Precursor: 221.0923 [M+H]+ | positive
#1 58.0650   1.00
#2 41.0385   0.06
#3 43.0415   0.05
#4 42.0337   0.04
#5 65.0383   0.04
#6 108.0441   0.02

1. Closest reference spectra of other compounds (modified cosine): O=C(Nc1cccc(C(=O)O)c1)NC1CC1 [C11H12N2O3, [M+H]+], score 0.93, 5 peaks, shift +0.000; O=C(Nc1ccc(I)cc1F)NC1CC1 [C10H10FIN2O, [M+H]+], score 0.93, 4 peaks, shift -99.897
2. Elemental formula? C11H12N2O3
3. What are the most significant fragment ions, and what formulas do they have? 58.0650 C3H8N+, 43.0415 C2H5N+, 41.0385 C3H5+
4. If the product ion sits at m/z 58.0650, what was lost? C8H5NO3
5. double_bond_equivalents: 7
6. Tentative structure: O=C(Nc1ccc(C(=O)O)cc1)NC1CC1
7. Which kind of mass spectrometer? Orbitrap ID-X
8. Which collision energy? stepped or merged NCE 15/20/60
